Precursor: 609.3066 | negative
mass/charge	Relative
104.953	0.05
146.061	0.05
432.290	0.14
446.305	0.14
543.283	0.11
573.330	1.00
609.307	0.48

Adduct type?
[M+Cl]-
Molecular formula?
C33H45F3N2O3
Assign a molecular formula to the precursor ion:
C33H45ClF3N2O3-
Which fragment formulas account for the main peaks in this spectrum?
573.330 C33H44F3N2O3-; 543.283 C31H38F3N2O3-; 446.305 C28H39F3N-; 432.290 C29H38NO2-; 146.061 C9H8NO-
Connectivity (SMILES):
C1CC2(C)C(C(=O)CC3C4(C)C=C(C#N)C(=O)C(C)(C)C4CCC32C)C2CC(C)(C)CCC12C(=O)NCC(F)(F)F
Identified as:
CDDO-dhTFEA
Which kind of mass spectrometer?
Orbitrap ID-X
Which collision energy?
NCE 20/30/60 merged
